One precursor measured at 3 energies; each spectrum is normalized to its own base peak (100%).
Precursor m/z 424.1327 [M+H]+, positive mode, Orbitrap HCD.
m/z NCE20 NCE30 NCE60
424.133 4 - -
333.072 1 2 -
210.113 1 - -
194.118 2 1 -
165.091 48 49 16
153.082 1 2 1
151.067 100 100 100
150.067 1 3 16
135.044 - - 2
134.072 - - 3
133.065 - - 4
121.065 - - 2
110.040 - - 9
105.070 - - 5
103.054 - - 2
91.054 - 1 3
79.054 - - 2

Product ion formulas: 165.091 C10H13O2+, 151.067 C8H8FN2+. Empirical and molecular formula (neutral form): C19H22FN3O5S. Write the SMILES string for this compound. COc1ccc(CCNC(=O)CN2c3cc(F)ccc3N(C)S2(=O)=O)cc1OC.
